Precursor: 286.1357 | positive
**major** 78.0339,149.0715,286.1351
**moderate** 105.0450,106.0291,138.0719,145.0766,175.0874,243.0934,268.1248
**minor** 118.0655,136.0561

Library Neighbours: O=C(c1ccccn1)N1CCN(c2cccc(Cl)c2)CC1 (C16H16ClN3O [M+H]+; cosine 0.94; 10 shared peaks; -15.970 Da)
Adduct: [M+H]+
Neutral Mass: 285.1277
Candidate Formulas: C16H16FN3O (+2.4 ppm), C8H23N5O2S2 (-3.1 ppm), C14H21FNO2P (-3.4 ppm), C15H21ClFNO (-4.0 ppm), C11H16F5N3 (+7.0 ppm); 21 CHNOPSFCl formulas within 10 ppm
Formula: C16H16FN3O
Fragments: 243.0934 C14H12FN2O+; 149.0715 C8H9N2O+; 106.0291 C6H4NO+; 105.0450 C6H5N2+; 78.0339 C5H4N+
Groups: amide; aniline nitrogen; benzene ring; pyridine; piperazine; aryl fluoride
Name: 1-(4-fluorophenyl)-4-(pyridine-2-carbonyl)piperazine
Smiles: O=C(c1ccccn1)N1CCN(c2ccc(F)cc2)CC1
Instrument: Bruker timsTOF Pro 2
Collision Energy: stepped 20/40/60 eV
Ccs: 164.1
